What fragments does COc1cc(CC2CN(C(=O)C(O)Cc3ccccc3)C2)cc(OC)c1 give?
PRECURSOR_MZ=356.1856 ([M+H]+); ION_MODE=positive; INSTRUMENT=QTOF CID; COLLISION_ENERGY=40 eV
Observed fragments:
#Product m/z	norm. int.	annotation
191.107	100	C12H15O2+
189.092	36	C12H13O2+
176.084	31	C11H12O2+
161.061	9	C10H9O2+
160.089	28	C11H12O+
159.081	12	C11H11O+
145.065	5	C10H9O+
137.060	7	C8H9O2+
121.065	19	C8H9O+
105.070	8	C8H9+
103.054	22	C8H7+
91.054	5	C7H7+
